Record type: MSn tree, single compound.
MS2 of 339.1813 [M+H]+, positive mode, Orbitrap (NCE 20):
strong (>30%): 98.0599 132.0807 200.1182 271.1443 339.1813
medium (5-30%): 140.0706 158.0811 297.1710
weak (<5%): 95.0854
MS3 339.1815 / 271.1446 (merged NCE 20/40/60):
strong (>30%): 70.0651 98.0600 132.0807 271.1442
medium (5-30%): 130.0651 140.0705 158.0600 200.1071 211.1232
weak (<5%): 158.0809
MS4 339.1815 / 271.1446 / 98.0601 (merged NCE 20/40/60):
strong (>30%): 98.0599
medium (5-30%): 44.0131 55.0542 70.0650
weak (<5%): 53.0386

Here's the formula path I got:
C19H23N4O2+, minus C3H4N2 gives C16H19N2O2+, minus C11H11NO gives C5H8NO+
So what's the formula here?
C19H22N4O2
Which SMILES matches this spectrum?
CC(=O)N1CCC(C(=O)N2CC(n3cccn3)Cc3ccccc32)C1
